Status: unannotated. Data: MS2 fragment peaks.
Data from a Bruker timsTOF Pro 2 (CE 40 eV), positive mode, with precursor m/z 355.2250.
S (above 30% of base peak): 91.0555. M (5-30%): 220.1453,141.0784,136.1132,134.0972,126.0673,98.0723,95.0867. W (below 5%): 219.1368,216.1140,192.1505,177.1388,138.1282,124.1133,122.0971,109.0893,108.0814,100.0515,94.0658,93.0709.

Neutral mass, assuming [M+H]+: 355.2250 - 1.0073 = 354.2177 Da.
10 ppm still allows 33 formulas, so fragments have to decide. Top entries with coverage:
C16H27FN6O2 -0.6 ppm, 99%
C19H26N6O +2.6 ppm, 100%
C18H30N2O5 +6.4 ppm, 99%
Most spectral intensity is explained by C19H26N6O; it sits at +2.6 ppm with RDBE 10.
Major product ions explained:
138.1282 C9H16N+, loss of C10H11N5O
136.1132 C9H14N+, loss of C10H13N5O
134.0972 C9H12N+, loss of C10H15N5O
108.0814 C7H10N+, loss of C12H17N5O
95.0867 C7H11+, loss of C12H16N6O
91.0555 C7H7+, loss of C12H20N6O; benzyl/tropylium
Fragments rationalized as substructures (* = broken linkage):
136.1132 *CCN(*)Cc1ccccc1
134.0972 *CCN(*)Cc1ccccc1
108.0814 *N(*)Cc1ccccc1
95.0867 *CC1(*)CCCCC1
Pretty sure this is 1-{1-benzyl-1,4-diazaspiro[5.5]undecan-4-yl}-2-(1H-1,2,3,4-tetrazol-1-yl)ethan-1-one, C19H26N6O, SMILES O=C(Cn1cnnn1)N1CCN(Cc2ccccc2)C2(CCCCC2)C1.
